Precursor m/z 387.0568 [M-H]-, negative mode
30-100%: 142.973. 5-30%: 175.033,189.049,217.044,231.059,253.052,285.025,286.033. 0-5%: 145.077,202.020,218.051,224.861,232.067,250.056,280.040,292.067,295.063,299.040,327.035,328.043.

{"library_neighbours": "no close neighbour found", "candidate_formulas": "C20H10ClFN6 (+0.3 ppm), C17H10F6N2O2 (-1.5 ppm), C19H17ClN2O3S (-2.0 ppm), C10H16F4O11 (+3.1 ppm); 108 CHNOPSFCl formulas within 5 ppm", "formula": "C19H17ClN2O3S", "precursor_ion": "C19H16ClN2O3S-", "fragments": "285.025 C15H10ClN2S-; 231.059 C12H11N2OS-; 142.973 C6H4ClS-", "smiles": "CC(=O)Nc1cccc2c1c(Sc1ccc(Cl)cc1)c(C)n2CC(=O)O", "instrument": "Orbitrap ID-X", "collision_energy": "NCE 60"}
